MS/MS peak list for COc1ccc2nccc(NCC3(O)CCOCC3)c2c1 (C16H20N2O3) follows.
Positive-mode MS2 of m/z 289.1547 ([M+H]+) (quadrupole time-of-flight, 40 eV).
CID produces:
241.1347(999) (C15H17N2O+), 271.1454(927) (C16H19N2O2+), 243.1139(889) (C14H15N2O2+), 175.0876(728) (C10H11N2O+), 187.0878(663) (C11H11N2O+), 173.0728(606) (C10H9N2O+), 97.0657(212) (C6H9O+), 159.0700(195) (C10H9NO+), 225.1034(181) (C14H13N2O+), 239.1191(155) (C15H15N2O+), 289.1558(140) (C16H21N2O3+)
